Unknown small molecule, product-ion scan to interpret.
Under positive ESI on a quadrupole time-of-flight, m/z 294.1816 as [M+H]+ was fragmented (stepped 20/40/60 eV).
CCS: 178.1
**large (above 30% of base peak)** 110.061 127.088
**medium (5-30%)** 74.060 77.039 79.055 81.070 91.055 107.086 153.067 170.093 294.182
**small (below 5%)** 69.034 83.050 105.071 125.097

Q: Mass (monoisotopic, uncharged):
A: 293.1739
Q: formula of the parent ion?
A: C15H24N3O3+
Q: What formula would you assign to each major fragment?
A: 127.088 C6H11N2O+, 110.061 C6H8NO+, 79.055 C6H7+
Q: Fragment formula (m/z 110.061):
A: C6H8NO+
Q: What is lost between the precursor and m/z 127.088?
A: C9H13NO2
Q: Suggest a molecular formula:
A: C15H23N3O3
Q: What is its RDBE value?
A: 6
Q: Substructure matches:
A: urea
Q: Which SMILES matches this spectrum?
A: Cc1nc(CNC(=O)NC2CCOC(C3CC3)C2)oc1C
